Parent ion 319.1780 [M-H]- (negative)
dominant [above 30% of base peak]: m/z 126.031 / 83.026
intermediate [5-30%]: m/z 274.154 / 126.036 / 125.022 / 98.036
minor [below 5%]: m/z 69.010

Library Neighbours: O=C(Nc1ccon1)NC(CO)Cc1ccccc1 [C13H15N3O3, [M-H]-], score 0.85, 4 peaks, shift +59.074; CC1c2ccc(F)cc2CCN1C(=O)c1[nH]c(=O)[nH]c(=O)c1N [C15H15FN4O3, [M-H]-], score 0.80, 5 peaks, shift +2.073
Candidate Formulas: C16H24N4O3 (+1.4 ppm), C14H26F2N4S (+2.0 ppm), C13H25FN4O4 (-2.2 ppm), C9H21FN10O2 (+6.2 ppm); 20 CHNOPSFCl formulas within 10 ppm
Formula: C16H24N4O3
Fragments: 274.154 C15H20N3O2-, 126.031 C4H4N3O2-, 98.036 C3H4N3O-, 83.026 C3H3N2O-
Smiles: O=c1[nH]c(=O)[nH]c(C(=O)NC(C2CCCC2)C2CCCC2)c1N
Instrument: Bruker timsTOF Pro 2
Collision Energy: 60 eV
Ccs: 184.2
